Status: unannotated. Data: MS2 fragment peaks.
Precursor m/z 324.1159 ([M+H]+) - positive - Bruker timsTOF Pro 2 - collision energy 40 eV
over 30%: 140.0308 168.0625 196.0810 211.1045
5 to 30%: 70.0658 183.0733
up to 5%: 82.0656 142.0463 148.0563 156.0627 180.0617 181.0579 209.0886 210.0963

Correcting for [M+H]+, the parent compound comes out at 324.1159 - 1.0073 = 323.1086 Da.
56 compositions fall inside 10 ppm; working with C15H15F2N3O3 (+1.5 ppm; RDBE 9).
Which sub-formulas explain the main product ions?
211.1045 C11H13F2N2+, loss of C4H3NO3
196.0810 C10H10F2N2+, loss of C5H6NO3
183.0733 C9H9F2N2+, loss of C6H7NO3
168.0625 C9H8F2N+, loss of C6H8N2O3
140.0308 C7H4F2N+, loss of C8H12N2O3
70.0658 C4H8N+, loss of C11H8F2N2O3
Structural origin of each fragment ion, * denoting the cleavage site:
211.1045 *CN1CCN(c2cc(F)ccc2F)CC1
196.0810 *N1CCN(c2cc(F)ccc2F)CC1
So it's Fc1ccc(F)cc1N1CCN(Cc2nc(C(=O)O)co2)CC1, which fits C15H15F2N3O3.
